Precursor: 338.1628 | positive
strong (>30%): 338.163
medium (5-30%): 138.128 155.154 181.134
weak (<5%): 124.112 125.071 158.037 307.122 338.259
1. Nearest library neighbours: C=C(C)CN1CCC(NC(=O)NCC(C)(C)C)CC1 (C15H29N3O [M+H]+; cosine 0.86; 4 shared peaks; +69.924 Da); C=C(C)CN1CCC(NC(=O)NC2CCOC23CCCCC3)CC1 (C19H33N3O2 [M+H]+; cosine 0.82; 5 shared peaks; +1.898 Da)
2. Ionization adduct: [M+H]+
3. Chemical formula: C17H24ClN3O2
4. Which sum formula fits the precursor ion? C17H25ClN3O2+
5. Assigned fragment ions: 181.134 C10H17N2O+; 155.154 C9H19N2+; 138.128 C9H16N+
6. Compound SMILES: COc1ccc(Cl)cc1NC(=O)NC1CC2CCCC(C1)N2C
7. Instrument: Orbitrap ID-X
8. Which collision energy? 20% (normalized)
